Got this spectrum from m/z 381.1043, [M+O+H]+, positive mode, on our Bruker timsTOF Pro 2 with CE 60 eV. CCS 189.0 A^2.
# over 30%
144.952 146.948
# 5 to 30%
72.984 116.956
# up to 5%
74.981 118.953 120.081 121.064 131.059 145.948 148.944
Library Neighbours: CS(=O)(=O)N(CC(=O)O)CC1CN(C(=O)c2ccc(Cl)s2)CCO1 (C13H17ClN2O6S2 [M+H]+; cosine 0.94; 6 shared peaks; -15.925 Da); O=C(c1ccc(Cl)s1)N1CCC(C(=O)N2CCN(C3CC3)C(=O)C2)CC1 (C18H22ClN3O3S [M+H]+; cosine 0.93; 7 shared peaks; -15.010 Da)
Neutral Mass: 364.1012
Candidate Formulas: C12H20ClF3N2O5 (+2.3 ppm), C18H21ClN2O2S (+2.4 ppm), C10H26Cl2N6S2 (-4.5 ppm); 129 CHNOPSFCl formulas within 10 ppm
Formula: C18H21ClN2O2S
Precursor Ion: C18H22ClN2O3S+
Fragments: 144.952 C5H2ClOS+; 116.956 C4H2ClS+
Smiles: COc1ccccc1C(CNC(=O)c1ccc(Cl)s1)N1CCCC1
Name: 5-chloro-N-[2-(2-methoxyphenyl)-2-(pyrrolidin-1-yl)ethyl]thiophene-2-carboxamide
